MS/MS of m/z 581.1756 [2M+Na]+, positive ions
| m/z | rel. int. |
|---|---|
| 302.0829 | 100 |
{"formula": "C14H17NO3S", "fragments": "302.0829 C14H17NNaO3S+", "instrument": "Bruker timsTOF Pro 2", "collision_energy": "20/40/60 eV combined", "ccs": "216.7"}
